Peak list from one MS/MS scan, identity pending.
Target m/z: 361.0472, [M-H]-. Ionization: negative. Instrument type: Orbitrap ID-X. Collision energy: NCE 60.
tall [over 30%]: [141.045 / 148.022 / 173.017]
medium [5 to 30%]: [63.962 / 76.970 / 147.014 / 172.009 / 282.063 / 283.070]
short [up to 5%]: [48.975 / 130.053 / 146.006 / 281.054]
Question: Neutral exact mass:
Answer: 362.0559
Question: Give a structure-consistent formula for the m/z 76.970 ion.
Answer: CHO2S-
Question: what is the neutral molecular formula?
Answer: C17H15FN2O2S2
Question: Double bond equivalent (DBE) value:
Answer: 11
Question: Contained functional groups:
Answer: aniline nitrogen; sulfonamide; benzene ring; thiazole; aryl fluoride
Question: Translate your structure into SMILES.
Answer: CS(=O)(=O)Nc1ccc(-c2csc(Cc3ccc(F)cc3)n2)cc1
